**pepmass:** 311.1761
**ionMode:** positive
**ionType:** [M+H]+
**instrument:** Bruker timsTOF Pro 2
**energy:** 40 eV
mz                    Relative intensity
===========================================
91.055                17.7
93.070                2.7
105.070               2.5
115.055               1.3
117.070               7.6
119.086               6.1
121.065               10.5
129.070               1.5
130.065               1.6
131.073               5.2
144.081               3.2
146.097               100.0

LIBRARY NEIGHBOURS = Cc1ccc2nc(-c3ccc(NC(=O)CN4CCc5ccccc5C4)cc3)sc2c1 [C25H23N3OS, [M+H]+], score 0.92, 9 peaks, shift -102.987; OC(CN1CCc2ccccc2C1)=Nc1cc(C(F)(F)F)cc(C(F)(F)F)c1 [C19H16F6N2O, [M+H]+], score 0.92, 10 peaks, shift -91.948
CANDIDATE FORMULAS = C12H22N8S (0.0 ppm), C19H22N2O2 (+2.2 ppm), C14H23ClN6 (+5.0 ppm); 25 CHNOPSFCl formulas within 10 ppm
FORMULA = C19H22N2O2
PRECURSOR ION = C19H23N2O2+
FRAGMENTS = 146.097 C10H12N+, 121.065 C8H9O+, 91.055 C7H7+
RDBE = 10
SMILES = c1cccc2c1CCN(CC(=O)NCc1ccccc1OC)C2
